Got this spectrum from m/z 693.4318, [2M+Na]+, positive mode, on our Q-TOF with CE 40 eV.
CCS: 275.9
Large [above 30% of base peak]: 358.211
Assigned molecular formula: C18H29N3O3
